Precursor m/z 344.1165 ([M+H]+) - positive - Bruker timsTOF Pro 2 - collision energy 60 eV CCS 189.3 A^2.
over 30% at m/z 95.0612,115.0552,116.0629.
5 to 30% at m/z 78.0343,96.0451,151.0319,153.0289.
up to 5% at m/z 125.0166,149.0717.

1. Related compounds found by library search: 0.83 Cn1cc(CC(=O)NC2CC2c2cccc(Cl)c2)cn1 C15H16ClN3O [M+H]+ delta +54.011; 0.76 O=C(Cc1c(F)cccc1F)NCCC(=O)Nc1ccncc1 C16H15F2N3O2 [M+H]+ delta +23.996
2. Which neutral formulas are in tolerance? C18H18ClN3O2 (+1.4 ppm), C14H11F2N9 (-3.9 ppm), C17H23Cl2NO2 (-4.0 ppm), C12H18F4N3O2P (+5.7 ppm), C11H20F3N5S2 (-5.8 ppm); 67 CHNOPSFCl formulas within 10 ppm
3. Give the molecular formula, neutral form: C18H18ClN3O2
4. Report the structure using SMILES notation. C(=O)(NCCC(=O)Nc1ccncc1)C1(c2ccc(Cl)cc2)CC1
5. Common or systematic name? 3-{[1-(4-chlorophenyl)cyclopropyl]formamido}-N-(pyridin-4-yl)propanamide
